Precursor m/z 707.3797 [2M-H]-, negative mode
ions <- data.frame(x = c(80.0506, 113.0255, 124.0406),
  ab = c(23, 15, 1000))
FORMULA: C21H26N2O3
FRAGMENTS: 124.0406 C6H6NO2-
SMILES: Cc1ccc(C2CCCCN2C(=O)CCn2c(C)cc(O)cc2=O)cc1
NAME: 4-hydroxy-6-methyl-1-{3-[2-(4-methylphenyl)piperidin-1-yl]-3-oxopropyl}-1,2-dihydropyridin-2-one
INSTRUMENT: Bruker timsTOF Pro 2
COLLISION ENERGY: 60 eV
CCS: 261.7
